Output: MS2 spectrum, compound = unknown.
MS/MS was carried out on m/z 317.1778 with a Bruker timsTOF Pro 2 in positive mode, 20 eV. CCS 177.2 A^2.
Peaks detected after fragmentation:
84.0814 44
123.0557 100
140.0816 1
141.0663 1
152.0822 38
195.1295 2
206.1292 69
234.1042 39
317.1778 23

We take [M+H]+, so the intact neutral weighs 317.1778 - 1.0073 = 316.1705 Da.
10 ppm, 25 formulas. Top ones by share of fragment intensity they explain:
C9H23ClF2N8 +0.9 ppm, 84%
C14H22F2N4O2 -1.8 ppm, 71%
C17H21FN4O +1.8 ppm, 84%
C12H24N6O2S +7.5 ppm, 71%
The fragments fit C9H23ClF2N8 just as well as C17H21FN4O, but the true formula is C17H21FN4O (+1.8 ppm, RDBE 9).
Candidate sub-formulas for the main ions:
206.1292 C11H16N3O+, loss of C6H6FN
152.0822 C7H10N3O+, loss of C10H12FN
123.0557 C6H7N2O+, loss of C11H15FN2
84.0814 C5H10N+, loss of C12H12FN3O; tetrahydropyridinium (piperidine type)
Product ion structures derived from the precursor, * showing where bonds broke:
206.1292 *C1CCN(C(=O)c2n[nH]c(C)c2C)CC1
123.0557 *C(=O)c1n[nH]c(C)c1C
84.0814 *C1CCN(*)CC1
Record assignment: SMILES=Cc1[nH]nc(C(=O)N2CCC(Nc3ccc(F)cc3)CC2)c1C; formula=C17H21FN4O
